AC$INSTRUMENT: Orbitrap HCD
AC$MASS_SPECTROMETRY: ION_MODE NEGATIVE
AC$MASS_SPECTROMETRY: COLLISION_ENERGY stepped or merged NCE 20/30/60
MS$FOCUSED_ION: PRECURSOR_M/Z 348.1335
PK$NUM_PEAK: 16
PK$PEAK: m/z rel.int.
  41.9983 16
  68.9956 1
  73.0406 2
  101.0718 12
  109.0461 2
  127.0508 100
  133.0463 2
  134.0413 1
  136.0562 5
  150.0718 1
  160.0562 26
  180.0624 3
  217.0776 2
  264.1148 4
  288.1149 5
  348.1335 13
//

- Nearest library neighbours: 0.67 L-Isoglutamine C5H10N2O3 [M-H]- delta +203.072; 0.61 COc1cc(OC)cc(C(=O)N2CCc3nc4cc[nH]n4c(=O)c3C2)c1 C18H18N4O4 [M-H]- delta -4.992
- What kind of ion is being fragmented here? [M-H]-
- Candidate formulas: C15H19F4N3O2 (-1.6 ppm), C14H20N7O2P (-2.4 ppm), C12H20F5N3O3 (-4.9 ppm); 33 CHNOPSFCl formulas within 5 ppm
- Molecular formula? C15H19F4N3O2
- What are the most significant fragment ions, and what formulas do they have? 160.0562 C10H7FN-, 127.0508 C5H7N2O2-, 41.9983 CNO-
- Degrees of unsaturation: 6
- Canonical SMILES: CCNC(=O)CNC(=O)C(NCC(F)(F)F)c1ccc(F)cc1C
